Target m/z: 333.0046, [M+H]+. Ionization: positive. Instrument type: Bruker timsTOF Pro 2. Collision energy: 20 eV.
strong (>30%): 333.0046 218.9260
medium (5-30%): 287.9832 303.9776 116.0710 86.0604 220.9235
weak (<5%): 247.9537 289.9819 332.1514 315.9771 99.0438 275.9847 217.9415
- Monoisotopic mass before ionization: 331.9972
- Which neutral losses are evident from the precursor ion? CH3NO (formamide (or NH3 + CO)) to 287.9832
- Anyone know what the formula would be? C12H11BrF2N2O2
- What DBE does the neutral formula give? 7
- SMILES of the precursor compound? CC1(C(N)=O)CN(C(=O)c2cc(F)cc(Br)c2F)C1
